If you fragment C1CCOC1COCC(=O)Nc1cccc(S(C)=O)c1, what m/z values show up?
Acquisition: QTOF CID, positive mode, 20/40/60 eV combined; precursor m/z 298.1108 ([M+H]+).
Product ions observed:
214.0542  100 | 115.0760  73 | 85.0655  67 | 298.1117  51 | 168.0486  22 | 93.0581  17 | 153.0248  15 | 105.0577  14 | 199.0306  13 | 104.0501  12 | 156.0482  9 | 133.0529  9 | 141.0250  7 | 83.0500  5 | 139.0452  4 | 151.0637  3
Ion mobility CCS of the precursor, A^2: 171.0
